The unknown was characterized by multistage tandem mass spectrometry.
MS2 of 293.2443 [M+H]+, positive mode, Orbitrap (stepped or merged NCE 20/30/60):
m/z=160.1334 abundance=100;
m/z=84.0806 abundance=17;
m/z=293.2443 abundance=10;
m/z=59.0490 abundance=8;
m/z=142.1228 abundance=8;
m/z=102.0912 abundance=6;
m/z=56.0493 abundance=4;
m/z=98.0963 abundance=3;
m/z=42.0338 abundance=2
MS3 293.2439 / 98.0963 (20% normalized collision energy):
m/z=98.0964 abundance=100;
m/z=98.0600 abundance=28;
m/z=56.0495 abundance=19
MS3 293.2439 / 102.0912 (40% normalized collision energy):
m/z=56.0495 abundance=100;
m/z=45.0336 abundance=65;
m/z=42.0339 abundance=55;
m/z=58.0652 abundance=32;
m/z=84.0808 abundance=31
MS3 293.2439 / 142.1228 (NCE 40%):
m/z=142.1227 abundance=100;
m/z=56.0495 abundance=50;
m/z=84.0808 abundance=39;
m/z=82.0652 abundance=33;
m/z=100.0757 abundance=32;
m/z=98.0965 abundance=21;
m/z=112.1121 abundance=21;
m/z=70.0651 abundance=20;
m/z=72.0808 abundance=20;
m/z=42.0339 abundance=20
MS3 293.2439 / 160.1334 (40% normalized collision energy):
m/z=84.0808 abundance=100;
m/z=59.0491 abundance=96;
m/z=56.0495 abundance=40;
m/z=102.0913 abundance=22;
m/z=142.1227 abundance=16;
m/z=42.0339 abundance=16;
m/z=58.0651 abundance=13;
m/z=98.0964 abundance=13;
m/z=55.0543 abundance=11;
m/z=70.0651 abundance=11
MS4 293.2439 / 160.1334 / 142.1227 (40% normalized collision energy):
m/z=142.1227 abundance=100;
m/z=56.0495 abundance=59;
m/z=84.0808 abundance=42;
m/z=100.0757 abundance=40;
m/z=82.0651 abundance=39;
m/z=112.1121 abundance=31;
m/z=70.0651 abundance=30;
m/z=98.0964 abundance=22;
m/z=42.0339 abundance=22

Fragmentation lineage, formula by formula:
C14H33N2O4+, minus C8H21NO4 gives C6H12N+
C14H33N2O4+, minus C9H21NO3 gives C5H12NO+
C14H33N2O4+, minus C6H17NO3 gives C8H16NO+
C14H33N2O4+, minus C6H15NO2 gives C8H18NO2+, minus H2O gives C8H16NO+
formula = C14H32N2O4
class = Organic nitrogen compounds > Organonitrogen compounds > Amines
smiles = CC(O)CN(CCN(CC(C)O)CC(C)O)CC(C)O
name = N,N,N',N'-Tetrakis(2-hydroxypropyl)ethylenediamine
